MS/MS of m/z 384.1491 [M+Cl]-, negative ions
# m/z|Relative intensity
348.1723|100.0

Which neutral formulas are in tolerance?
C15H28ClF4NO (+0.4 ppm), C18H24FN3O3 (-1.3 ppm), C12H25FN7O2P (+1.6 ppm), C13H24F5N3O2 (+2.4 ppm), C11H24FN9OS (-3.3 ppm); 21 CHNOPSFCl formulas within 5 ppm
Molecular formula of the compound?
C18H24FN3O3
How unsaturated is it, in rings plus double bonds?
8
Suggested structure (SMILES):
CC1(C)CN(CCNC(=O)C2CC(=O)Nc3cc(F)ccc32)CCO1
MS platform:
Orbitrap ID-X
Which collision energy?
NCE 15/20/60 merged
